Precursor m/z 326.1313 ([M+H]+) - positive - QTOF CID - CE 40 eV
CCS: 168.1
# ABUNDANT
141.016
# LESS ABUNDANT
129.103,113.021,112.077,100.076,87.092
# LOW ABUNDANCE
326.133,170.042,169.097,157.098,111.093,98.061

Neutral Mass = 325.1238
Fragments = 141.016 C7H3F2O+, 100.076 C5H10NO+, 87.092 C4H11N2+
Formula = C15H17F2N3O3
Groups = amide; lactam; benzene ring; aryl fluoride
Name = 3,4-difluoro-N-[2-(4-methyl-5-oxo-1,4-diazepan-1-yl)-2-oxoethyl]benzamide
Smiles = CN1CCN(C(=O)CNC(=O)c2ccc(F)c(F)c2)CCC1=O
